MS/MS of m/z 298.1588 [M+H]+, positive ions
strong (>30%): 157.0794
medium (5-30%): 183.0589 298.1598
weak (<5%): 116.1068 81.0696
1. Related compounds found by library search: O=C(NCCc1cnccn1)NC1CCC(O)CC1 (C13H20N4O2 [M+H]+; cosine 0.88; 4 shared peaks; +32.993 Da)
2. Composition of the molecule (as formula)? C14H23N3O2S
3. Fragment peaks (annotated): 183.0589 C8H11N2OS+; 157.0794 C7H13N2S+
4. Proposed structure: CC(C)(C)c1cnc(NC(=O)NC2CC(O)C2(C)C)s1
5. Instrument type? Orbitrap ID-X
6. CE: NCE 30
